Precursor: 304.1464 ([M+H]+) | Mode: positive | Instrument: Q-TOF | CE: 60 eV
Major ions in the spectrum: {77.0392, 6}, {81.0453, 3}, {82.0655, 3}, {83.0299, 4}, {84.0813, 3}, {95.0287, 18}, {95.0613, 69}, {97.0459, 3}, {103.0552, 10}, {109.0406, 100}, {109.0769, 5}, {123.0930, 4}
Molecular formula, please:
C16H18FN3O2
Putative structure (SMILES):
Cn1nccc1C(=O)N1CCCC1COc1ccc(F)cc1
Name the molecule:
5-{2-[(4-fluorophenoxy)methyl]pyrrolidine-1-carbonyl}-1-methyl-1H-pyrazole
